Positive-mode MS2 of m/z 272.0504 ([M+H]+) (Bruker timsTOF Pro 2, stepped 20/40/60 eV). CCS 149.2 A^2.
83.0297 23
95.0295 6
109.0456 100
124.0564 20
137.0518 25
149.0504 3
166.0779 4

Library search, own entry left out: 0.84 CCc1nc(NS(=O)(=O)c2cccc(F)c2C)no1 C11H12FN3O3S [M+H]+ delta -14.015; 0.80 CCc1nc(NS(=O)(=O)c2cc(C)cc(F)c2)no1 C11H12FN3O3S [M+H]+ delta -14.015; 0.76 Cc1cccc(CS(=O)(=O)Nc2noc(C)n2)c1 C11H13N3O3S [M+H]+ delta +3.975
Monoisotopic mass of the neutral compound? 271.0427
Which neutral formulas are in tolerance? C10H10FN3O3S (+1.6 ppm), C11H11FNO4P (+7.9 ppm), C8H10ClN7S (+9.0 ppm); 35 CHNOPSFCl formulas within 10 ppm
Best-fit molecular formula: C10H10FN3O3S
Translate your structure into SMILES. Cc1nc(NS(=O)(=O)Cc2cccc(F)c2)no1
